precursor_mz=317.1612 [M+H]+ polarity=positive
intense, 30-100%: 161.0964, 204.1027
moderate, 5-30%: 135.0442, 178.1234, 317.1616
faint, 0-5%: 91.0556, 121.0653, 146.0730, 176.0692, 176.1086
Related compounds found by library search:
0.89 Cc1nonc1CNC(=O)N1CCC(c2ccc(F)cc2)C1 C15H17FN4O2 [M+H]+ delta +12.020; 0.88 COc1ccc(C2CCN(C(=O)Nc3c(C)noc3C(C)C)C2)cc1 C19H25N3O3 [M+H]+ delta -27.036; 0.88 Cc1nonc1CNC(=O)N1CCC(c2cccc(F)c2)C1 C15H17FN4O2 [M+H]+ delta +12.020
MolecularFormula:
C16H20N4O3
Major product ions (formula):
204.1027 C12H14NO2+; 178.1234 C11H16NO+; 161.0964 C11H13O+; 121.0653 C8H9O+
Proposed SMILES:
COc1ccc(C2CCN(C(=O)NCc3nonc3C)C2)cc1
MS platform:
Bruker timsTOF Pro 2
CE:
20 eV
CCS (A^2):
178.8
